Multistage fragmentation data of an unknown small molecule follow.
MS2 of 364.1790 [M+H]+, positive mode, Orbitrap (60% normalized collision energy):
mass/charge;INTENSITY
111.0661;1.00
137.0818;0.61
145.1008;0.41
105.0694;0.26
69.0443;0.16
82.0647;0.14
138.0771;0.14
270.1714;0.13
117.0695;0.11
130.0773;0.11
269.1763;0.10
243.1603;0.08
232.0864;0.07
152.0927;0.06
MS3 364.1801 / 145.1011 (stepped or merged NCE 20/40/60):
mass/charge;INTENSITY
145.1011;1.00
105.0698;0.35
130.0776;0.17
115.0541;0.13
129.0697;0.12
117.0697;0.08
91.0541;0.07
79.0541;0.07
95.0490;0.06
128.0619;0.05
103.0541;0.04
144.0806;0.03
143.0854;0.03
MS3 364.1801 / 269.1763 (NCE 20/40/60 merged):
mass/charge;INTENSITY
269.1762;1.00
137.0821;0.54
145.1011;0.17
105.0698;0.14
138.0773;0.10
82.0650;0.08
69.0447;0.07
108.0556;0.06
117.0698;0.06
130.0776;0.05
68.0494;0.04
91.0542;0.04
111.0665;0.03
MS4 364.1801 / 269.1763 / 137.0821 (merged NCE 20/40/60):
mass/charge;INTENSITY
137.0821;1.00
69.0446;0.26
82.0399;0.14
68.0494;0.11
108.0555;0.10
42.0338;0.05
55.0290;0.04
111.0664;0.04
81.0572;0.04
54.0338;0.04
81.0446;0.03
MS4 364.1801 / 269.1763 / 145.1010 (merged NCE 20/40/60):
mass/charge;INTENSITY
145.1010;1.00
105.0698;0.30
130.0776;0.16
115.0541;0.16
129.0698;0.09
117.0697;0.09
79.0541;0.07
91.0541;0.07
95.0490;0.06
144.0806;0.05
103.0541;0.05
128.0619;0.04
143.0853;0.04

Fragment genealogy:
C17H26N5O2S+, minus C6H13N5O2S gives C11H13+
C17H26N5O2S+, minus CH5NO2S gives C16H21N4+, minus C10H12 gives C6H9N4+
C17H26N5O2S+, minus CH5NO2S gives C16H21N4+, minus C5H8N4 gives C11H13+
- Assigned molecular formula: C17H25N5O2S
- Annotated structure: Cc1ccc(C2CCN(c3nnc(C(C)NS(C)(=O)=O)n3C)C2)cc1
